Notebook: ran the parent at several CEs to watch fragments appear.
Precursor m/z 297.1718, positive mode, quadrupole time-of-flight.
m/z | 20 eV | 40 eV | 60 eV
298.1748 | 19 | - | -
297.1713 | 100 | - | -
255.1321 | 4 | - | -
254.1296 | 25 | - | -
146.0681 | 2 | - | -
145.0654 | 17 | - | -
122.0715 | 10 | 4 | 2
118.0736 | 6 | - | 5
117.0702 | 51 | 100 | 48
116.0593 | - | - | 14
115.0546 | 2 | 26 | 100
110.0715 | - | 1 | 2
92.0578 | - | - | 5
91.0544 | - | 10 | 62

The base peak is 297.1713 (C17H21N4O+) when the collision energy is low and 115.0546 (C9H7+) when it is high.
Ionized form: [M+H]+
Neutral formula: C17H20N4O
Any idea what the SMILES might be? C1CCn2c1nnc2CN(C)C(=O)C1(c2ccccc2)CC1
